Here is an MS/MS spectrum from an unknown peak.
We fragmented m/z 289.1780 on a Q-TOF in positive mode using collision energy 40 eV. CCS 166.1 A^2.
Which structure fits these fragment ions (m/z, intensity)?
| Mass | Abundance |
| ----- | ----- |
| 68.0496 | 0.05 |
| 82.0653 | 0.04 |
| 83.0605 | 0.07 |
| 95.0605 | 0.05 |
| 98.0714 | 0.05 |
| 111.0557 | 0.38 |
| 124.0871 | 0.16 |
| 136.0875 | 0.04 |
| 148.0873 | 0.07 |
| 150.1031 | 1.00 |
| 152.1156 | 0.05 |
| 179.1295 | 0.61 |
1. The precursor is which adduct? [M+H]+
2. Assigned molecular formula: C14H20N6O
3. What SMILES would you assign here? CCc1nc2n(n1)CC(NCc1nnc(C3CC3)o1)CC2
